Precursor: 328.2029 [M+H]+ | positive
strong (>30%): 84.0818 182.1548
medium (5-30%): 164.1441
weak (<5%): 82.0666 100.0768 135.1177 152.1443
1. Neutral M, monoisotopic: 327.1947
2. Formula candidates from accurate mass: C9H26FN9OS (-2.7 ppm), C19H25N3O2 (+2.9 ppm), C16H29ClF3N (+4.8 ppm), C14H23F2N7 (-8.2 ppm); 27 CHNOPSFCl formulas within 10 ppm
3. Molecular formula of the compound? C19H25N3O2
4. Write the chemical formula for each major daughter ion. 182.1548 C11H20NO+, 164.1441 C11H18N+, 84.0818 C5H10N+
5. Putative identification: 2-{1-[(5-phenyl-1,3,4-oxadiazol-2-yl)methyl]pyrrolidin-2-yl}cyclohexan-1-ol
6. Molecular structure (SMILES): OC1CCCCC1C1CCCN1Cc1nnc(-c2ccccc2)o1
7. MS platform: Bruker timsTOF Pro 2
8. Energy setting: 40 eV
9. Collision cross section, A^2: 184.0
